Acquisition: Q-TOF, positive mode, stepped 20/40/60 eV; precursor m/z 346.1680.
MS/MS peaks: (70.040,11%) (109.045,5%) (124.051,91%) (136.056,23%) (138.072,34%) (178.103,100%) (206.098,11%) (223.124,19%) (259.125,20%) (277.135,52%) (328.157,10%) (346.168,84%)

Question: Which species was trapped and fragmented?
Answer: [M+H]+
Question: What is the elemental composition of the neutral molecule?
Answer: C17H20FN5O2
Question: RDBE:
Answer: 10
Question: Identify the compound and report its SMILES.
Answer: Cc1ccc(F)c(N2CCCC(NC(=O)CCn3cncn3)C2=O)c1
Question: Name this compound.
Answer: N-[1-(2-fluoro-5-methylphenyl)-2-oxopiperidin-3-yl]-3-(1H-1,2,4-triazol-1-yl)propanamide
